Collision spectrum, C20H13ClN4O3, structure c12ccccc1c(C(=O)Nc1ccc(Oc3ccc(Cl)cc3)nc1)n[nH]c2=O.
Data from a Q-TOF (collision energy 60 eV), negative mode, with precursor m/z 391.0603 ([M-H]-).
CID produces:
Big peaks, 30-100%: 145.041 | Mid-size peaks, 5-30%: 102.035; 117.046; 127.031 | Small peaks, 0-5%: 117.034; 117.038
CCS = 201.3
